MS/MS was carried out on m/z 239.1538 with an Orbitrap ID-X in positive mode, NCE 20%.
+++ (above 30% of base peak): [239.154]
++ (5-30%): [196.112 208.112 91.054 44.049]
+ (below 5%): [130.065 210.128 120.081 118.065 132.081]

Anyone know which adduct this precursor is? [M+H]+
What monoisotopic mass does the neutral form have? 238.1470
Anyone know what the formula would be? C16H18N2
What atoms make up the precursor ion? C16H19N2+
Interpreted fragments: 208.112 C15H14N+; 196.112 C14H14N+; 130.065 C9H8N+; 91.054 C7H7+; 44.049 C2H6N+
Substructure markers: 91.054 = benzyl/tropylium
What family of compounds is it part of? Tetrahydroisoquinolines / 4-phenyltetrahydroisoquinolines
Translate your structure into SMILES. CN1Cc2c(N)cccc2C(c2ccccc2)C1
Structure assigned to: Nomifensine
